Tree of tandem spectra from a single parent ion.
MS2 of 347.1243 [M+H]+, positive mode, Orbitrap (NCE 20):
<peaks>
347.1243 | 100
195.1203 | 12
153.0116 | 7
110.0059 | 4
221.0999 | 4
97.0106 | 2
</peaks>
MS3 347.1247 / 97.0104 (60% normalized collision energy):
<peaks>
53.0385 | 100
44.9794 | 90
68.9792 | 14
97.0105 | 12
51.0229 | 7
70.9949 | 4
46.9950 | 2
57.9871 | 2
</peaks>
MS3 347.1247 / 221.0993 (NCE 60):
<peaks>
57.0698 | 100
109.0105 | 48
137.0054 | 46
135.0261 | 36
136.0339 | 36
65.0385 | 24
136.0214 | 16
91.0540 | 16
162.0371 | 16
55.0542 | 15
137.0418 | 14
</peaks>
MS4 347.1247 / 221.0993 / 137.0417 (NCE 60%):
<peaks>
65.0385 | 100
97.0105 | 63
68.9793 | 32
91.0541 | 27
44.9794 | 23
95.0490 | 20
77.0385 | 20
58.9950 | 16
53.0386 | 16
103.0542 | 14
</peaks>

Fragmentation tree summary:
C18H23N2OS2+, minus C13H18N2OS gives C5H5S+
C18H23N2OS2+, minus C5H6N2S gives C13H17OS+, minus C5H8O gives C8H9S+
Formula: C18H22N2OS2
Smiles: CC(C)(C)C1CCc2c(C(=O)NN=Cc3cccs3)csc2C1
